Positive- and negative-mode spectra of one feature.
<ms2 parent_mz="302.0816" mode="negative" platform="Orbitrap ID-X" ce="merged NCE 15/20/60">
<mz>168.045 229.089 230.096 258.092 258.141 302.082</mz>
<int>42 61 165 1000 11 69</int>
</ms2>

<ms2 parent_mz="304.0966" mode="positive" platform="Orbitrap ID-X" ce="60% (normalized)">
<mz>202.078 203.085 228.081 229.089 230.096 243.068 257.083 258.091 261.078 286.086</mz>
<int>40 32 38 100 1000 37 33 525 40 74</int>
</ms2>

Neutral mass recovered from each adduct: 303.0889 from 302.0816 as [M-H]-, 303.0893 from 304.0966 as [M+H]+.
1. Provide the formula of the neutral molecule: C19H13NO3
2. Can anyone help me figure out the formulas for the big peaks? from the [M+H]+ precursor, 286.086 C19H12NO2+; 261.078 C17H11NO2+; 258.091 C18H12NO+; 230.096 C17H12N+; 229.089 C17H11N+
3. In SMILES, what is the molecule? Cc1ccc2cc(-c3nc4ccccc4cc3C(=O)O)oc2c1
